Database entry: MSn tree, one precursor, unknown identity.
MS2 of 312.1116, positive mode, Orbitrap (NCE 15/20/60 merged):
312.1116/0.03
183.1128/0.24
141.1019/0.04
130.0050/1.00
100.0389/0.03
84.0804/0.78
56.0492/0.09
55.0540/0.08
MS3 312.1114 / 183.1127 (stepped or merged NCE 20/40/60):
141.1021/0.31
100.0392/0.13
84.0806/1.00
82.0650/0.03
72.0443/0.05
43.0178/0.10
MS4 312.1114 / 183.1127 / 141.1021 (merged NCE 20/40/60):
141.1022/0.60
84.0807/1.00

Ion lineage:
C14H19ClN3O3+, minus C5H4ClNO gives C9H15N2O2+, minus C2H2O gives C7H13N2O+
Question: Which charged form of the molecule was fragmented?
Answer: [M+H]+
Question: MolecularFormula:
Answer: C14H18ClN3O3
Question: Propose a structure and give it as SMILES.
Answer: CC(=O)NCC(=O)N1CCC(Oc2ccncc2Cl)CC1
